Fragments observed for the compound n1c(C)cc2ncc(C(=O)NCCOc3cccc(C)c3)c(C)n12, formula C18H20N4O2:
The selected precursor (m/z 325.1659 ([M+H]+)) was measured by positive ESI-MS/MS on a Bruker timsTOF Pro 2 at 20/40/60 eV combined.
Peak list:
strong (>30%): 174.067 [C9H8N3O+] 217.109 [C11H13N4O+] 325.167 [C18H21N4O2+]
medium (5-30%): 119.061 146.072 [C8H8N3+]
weak (<5%): 78.034 105.045 108.056 152.108 [C9H14NO+] 161.096 203.094 [C10H11N4O+]
Collision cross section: 177.6
